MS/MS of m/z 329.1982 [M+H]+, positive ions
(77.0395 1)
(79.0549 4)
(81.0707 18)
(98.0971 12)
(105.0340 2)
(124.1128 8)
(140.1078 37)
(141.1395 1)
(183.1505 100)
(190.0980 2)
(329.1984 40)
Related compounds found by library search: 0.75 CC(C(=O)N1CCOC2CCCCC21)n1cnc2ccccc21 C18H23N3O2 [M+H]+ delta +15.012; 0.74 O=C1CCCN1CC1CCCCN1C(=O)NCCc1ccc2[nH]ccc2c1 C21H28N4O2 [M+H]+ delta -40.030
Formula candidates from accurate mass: C11H24N10S (+0.9 ppm), C18H24N4O2 (+3.0 ppm), C18H32OS2 (+4.5 ppm), C13H25ClN8 (+5.6 ppm), C15H30F2O3S (+7.8 ppm); 28 CHNOPSFCl formulas within 10 ppm
Which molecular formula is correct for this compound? C18H24N4O2
Structure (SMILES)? CC(=O)NC1CCC(NC(C)c2noc(-c3ccccc3)n2)CC1
Which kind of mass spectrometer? Bruker timsTOF Pro 2
Energy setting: 20/40/60 eV combined
Collision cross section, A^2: 183.2
